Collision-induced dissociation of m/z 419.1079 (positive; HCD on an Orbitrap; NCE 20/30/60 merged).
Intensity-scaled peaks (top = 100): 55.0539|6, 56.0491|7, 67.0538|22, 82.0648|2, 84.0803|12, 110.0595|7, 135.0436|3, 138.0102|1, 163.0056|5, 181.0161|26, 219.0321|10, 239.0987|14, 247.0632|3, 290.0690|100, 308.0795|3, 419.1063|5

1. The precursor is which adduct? [M+H]+
2. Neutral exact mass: 418.1008
3. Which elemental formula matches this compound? C20H17ClF2N4O2
4. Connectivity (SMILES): O=C(Nc1ccc(F)cc1F)N1CCC(n2cnc3cc(Cl)ccc3c2=O)CC1
5. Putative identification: 4-(7-CHLORO-4-OXO-3,4-DIHYDROQUINAZOLIN-3-YL)-N-(2,4-DIFLUOROPHENYL)PIPERIDINE-1-CARBOXAMIDE
